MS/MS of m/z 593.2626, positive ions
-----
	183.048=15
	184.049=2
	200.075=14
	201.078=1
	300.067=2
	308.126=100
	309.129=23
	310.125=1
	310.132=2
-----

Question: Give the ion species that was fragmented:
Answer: [2M+Na]+
Question: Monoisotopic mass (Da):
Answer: 285.1365
Question: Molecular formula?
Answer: C17H19NO3
Question: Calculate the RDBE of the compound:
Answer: 9
Question: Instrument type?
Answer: Bruker timsTOF Pro 2
Question: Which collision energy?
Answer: 40 eV
Question: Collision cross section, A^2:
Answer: 235.2
